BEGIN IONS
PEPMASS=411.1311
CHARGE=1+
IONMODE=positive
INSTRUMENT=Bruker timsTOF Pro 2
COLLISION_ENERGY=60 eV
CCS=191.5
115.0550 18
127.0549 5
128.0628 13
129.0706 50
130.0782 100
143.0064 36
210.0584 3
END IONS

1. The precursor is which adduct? [M+H]+
2. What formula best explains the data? C20H24ClFN2O2S
3. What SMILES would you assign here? c12ccc(S(N)(=O)=O)cc1C(NCC(C)(C)c1cccc(Cl)c1F)CCC2
